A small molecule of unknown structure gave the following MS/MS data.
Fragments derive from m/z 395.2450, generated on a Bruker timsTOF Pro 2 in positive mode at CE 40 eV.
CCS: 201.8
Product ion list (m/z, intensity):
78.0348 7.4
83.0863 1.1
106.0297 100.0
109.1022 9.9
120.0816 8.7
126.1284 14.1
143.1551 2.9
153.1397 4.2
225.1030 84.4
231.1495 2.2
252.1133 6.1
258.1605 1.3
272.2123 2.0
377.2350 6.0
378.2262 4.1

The [M+H]+ assignment implies a neutral mass of 395.2450 - 1.0073 = 394.2377 Da.
Entry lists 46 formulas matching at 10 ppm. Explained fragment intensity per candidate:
C20H31FN4O3 -0.7 ppm, 63%
C21H35N2O3P -2.0 ppm, 62%
C23H30N4O2 +2.1 ppm, 98%
C22H35ClN2O2 -2.5 ppm, 62%
C16H27FN10O +6.1 ppm, 65%
Fragment-based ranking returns C23H30N4O2; error = +2.1 ppm, RDBE = 11.
My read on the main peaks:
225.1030 C14H13N2O+, loss of C9H18N2O
126.1284 C8H16N+, loss of C15H15N3O2
120.0816 C8H10N+, loss of C15H21N3O2; phenylalanine immonium
109.1022 C8H13+, loss of C15H18N4O2
106.0297 C6H4NO+, loss of C17H27N3O
Fragmentation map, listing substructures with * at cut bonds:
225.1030 *C(Cc1ccccc1)NC(=O)c1cccnc1
126.1284 *C(CN)C1CCCCC1
120.0816 *NC(*)Cc1ccccc1
109.1022 *CC(*)C1CCCCC1
Correct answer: C1CCC(C(CN)NC(=O)C(Cc2ccccc2)NC(=O)c2cccnc2)CC1 with formula C23H30N4O2
